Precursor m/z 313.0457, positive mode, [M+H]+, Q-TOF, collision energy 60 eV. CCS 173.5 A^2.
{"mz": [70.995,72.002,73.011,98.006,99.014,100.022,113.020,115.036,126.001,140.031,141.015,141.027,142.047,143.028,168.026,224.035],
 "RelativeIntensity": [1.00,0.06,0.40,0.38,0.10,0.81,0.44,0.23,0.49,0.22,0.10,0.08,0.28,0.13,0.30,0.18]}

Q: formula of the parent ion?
C13H11F2N2O3S+
Give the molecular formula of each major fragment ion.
168.026 C8H4F2NO+; 142.047 C7H6F2N+; 140.031 C7H4F2N+; 115.036 C6H5F2+; 113.020 C6H3F2+; 100.022 C4H6NS+; 99.014 C4H5NS+; 98.006 C4H4NS+
State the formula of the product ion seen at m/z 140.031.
C7H4F2N+
Which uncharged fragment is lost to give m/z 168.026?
C5H7NO2S
Suggest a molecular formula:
C13H10F2N2O3S
Which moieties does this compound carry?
carboxylic acid; amide; benzene ring; thiazole; aryl fluoride
Structural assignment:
c1(F)cc(C(NC(=O)c2scnc2C)C(=O)O)ccc1F
